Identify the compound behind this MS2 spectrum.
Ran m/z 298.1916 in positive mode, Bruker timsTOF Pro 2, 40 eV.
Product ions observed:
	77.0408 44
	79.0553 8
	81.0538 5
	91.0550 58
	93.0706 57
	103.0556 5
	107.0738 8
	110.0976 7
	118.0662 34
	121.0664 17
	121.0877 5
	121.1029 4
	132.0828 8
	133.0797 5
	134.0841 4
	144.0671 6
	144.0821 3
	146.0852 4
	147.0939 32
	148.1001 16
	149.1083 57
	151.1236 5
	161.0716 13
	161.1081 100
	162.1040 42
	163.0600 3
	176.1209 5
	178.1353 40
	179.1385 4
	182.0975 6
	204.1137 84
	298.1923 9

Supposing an [M+H-NH3]+ ion, M works out to 298.1916 + 16.0193 = 314.2109 Da.
Candidates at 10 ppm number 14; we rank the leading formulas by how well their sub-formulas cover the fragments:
C18H26N4O +0.7 ppm, 90%
C16H31N2O2P -4.6 ppm, 89%
C11H23FN10 +5.6 ppm, 89%
C15H27FN4O2 -3.0 ppm, 82%
C17H31ClN2O -5.2 ppm, 77%
Tie-break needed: C18H26N4O = C11H23FN10 on fragment coverage. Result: C18H26N4O (+0.7 ppm, RDBE 8).
Fragment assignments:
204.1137 C11H14N3O+, loss of C7H10
161.1081 C10H13N2+, loss of C8H11NO
149.1083 C9H13N2+, loss of C9H11NO
93.0706 C7H9+, loss of C11H15N3O
91.0550 C7H7+, loss of C11H17N3O
Candidate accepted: C1Cc2ccnc(N(C)C)c2CN1C(=O)C1CC2CC(N)C2C1, C18H26N4O.
